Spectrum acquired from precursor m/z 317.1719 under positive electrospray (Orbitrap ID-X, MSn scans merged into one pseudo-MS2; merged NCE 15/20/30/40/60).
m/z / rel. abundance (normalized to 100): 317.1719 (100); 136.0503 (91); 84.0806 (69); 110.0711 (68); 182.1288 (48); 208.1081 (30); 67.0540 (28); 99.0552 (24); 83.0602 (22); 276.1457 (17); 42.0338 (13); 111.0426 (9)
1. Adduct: [M+H]+
2. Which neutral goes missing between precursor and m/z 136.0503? C9H15N3O
3. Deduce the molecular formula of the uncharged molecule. C15H20N6O2
4. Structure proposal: Cc1ncc(NC(=O)NC2CCCC2Oc2cnn(C)c2)cn1
